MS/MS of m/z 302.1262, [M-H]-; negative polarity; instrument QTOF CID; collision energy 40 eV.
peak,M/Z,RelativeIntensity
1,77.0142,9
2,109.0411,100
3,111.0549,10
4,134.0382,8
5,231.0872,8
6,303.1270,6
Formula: C14H17N5O3
Smiles: COc1nccc(C(=O)NC2CCOC2c2ccnn2C)n1
